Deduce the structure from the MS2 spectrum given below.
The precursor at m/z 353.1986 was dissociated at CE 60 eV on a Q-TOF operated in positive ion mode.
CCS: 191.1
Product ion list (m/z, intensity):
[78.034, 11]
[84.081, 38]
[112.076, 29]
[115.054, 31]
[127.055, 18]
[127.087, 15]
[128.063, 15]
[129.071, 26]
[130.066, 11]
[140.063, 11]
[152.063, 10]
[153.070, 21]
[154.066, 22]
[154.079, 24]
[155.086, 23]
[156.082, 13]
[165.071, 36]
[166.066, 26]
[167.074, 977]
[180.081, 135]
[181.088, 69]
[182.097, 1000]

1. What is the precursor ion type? [M+H]+
2. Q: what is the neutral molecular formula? C20H24N4O2
3. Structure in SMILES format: CC(NC(=O)C1CCCN(C(N)=O)C1)c1ccc(-c2cccnc2)cc1
